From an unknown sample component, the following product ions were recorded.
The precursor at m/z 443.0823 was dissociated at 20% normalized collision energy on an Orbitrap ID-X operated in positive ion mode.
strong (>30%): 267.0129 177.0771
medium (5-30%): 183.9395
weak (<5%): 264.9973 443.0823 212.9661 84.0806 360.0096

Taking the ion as [M+H]+, the neutral mass is 443.0823 - 1.0073 = 442.0750 Da.
The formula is C19H19BrN6O2 (-0.6 ppm, RDBE 13).
MS2 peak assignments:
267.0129 C11H12BrN2O+, loss of C8H8N4O
264.9973 C11H10BrN2O+, loss of C8H10N4O
183.9395 C6H3BrNO+, loss of C13H17N5O
177.0771 C8H9N4O+, loss of C11H11BrN2O
Substructures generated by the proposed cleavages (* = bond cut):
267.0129 *C1CCN(C(=O)c2cncc(Br)c2)CC1
264.9973 *C1CCN(C(=O)c2cncc(Br)c2)CC1
183.9395 *C(=O)c1cncc(Br)c1
177.0771 *Oc1ncc(-c2cnn(C)c2)cn1
Structure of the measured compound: 2-{[1-(5-bromopyridine-3-carbonyl)piperidin-4-yl]oxy}-5-(1-methyl-1H-pyrazol-4-yl)pyrimidine, C19H19BrN6O2, Cn1cc(-c2cnc(OC3CCN(C(=O)c4cncc(Br)c4)CC3)nc2)cn1.
